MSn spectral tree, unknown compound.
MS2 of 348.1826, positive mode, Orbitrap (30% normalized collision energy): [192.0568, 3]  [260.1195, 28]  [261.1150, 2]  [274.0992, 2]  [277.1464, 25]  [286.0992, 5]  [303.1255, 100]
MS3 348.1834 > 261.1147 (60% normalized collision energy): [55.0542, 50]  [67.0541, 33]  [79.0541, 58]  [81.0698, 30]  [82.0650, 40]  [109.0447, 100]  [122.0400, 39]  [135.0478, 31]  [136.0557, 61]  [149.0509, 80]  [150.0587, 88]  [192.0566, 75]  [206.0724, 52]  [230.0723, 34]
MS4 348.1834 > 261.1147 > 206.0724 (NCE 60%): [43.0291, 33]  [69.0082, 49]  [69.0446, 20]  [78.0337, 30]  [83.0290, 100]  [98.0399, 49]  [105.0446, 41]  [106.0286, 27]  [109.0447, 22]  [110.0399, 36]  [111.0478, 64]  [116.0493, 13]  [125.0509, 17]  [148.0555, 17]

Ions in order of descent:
C17H23FN5O2+ -(C4H9NO)-> C13H14FN4O+ -(C3H5N)-> C10H9FN3O+
ADDUCT	[M+H]+
FORMULA	C17H22FN5O2
SMILES	CCNC(=O)N1CCC(Cc2n[nH]c(=O)n2-c2ccccc2F)CC1
